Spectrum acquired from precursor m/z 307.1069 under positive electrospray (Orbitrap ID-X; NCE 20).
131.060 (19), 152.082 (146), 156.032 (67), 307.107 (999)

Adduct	[M+H]+
Formula	C13H15ClN6O
Smiles	COc1ccnc(N2CCN(c3ncc(Cl)cn3)CC2)n1
